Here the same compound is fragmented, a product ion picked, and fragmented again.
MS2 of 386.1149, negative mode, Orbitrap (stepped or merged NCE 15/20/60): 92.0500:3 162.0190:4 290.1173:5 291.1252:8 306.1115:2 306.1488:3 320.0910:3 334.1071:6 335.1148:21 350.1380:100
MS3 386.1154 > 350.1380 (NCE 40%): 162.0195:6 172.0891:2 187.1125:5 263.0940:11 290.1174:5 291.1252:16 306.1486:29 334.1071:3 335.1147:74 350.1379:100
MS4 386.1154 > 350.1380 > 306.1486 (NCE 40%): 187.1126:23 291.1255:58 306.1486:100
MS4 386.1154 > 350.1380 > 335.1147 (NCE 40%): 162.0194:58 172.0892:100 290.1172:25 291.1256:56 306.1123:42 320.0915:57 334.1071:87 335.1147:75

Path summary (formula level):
C21H21ClNO4- -(ClH)-> C21H20NO4- -(CO2)-> C20H20NO2-
C21H21ClNO4- -(ClH)-> C21H20NO4- -(CH3)-> C20H17NO4-
adduct	[M+Cl]-
formula	C21H21NO4
smiles	CC1(C)C(=O)C(C)(C)c2cc(C(=O)Nc3ccc(C(=O)O)cc3)ccc21
